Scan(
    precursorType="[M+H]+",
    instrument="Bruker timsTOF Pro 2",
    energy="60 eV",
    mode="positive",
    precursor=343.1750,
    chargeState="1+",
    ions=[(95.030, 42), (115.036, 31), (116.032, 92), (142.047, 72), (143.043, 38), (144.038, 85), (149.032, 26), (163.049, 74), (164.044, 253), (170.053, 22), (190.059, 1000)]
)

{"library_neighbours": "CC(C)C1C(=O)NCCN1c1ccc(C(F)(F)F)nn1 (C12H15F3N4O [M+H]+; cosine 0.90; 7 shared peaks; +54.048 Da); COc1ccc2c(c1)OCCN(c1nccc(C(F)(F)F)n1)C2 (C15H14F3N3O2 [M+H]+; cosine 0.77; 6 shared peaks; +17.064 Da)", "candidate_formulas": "C10H26N6O5S (-2.4 ppm), C16H21F3N4O (+2.9 ppm), C14H18N10O (+3.6 ppm), C11H28ClN6O2P (-6.6 ppm), C11H24F2N6O2S (+8.1 ppm); 47 CHNOPSFCl formulas within 10 ppm", "formula": "C16H21F3N4O", "rdbe": "7", "smiles": "O=C1NCCN(c2ccc(C(F)(F)F)nn2)C1CC1CCCCC1"}
